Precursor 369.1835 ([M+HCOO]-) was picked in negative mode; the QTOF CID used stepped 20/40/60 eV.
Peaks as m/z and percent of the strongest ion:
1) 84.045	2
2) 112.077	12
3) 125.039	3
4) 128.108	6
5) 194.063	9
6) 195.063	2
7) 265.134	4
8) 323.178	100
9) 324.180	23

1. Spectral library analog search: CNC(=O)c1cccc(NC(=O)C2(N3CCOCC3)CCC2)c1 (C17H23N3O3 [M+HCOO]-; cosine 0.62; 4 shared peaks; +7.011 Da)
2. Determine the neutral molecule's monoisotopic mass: 324.1849
3. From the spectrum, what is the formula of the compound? C17H25FN2O3
4. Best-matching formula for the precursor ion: C18H26FN2O5-
5. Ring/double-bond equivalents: 6
6. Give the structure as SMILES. COc1cc(C(C)NC(=O)N2CCCC2C(C)(C)O)ccc1F
7. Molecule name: N-[1-(4-fluoro-3-methoxyphenyl)ethyl]-2-(2-hydroxypropan-2-yl)pyrrolidine-1-carboxamide
